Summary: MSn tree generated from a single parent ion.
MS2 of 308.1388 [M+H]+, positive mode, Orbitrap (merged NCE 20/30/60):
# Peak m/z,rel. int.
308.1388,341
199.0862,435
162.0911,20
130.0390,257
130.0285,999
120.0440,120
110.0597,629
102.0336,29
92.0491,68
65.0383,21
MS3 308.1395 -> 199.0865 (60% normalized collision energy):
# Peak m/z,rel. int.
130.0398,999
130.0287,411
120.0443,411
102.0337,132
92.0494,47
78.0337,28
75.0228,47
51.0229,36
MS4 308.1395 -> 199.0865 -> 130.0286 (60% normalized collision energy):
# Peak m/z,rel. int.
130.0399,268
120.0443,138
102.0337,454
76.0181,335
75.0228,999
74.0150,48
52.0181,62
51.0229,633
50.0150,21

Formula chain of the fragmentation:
C18H18N3O2+ -(C6H7NO)-> C12H11N2O+ -(C4H7N)-> C8H4NO+
FORMULA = C18H17N3O2
SMILES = Cc1cccc(OC2CCN(C(=O)c3ccc(C#N)cc3)C2)n1
